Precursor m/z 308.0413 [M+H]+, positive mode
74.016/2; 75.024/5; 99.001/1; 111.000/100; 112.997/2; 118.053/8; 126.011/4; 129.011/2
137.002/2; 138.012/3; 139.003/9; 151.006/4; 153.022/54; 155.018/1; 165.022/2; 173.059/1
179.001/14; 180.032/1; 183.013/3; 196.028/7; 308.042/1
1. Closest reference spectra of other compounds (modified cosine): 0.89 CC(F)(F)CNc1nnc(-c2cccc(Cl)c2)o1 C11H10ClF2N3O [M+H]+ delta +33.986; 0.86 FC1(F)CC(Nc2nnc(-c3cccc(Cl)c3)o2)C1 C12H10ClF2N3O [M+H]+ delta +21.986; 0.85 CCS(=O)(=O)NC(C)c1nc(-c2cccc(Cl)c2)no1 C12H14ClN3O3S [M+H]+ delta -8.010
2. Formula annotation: C11H9ClF3N3O2
3. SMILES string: OC(CNc1nnc(-c2cccc(Cl)c2)o1)C(F)(F)F
4. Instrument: Bruker timsTOF Pro 2
5. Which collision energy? 40 eV
6. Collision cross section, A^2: 165.8
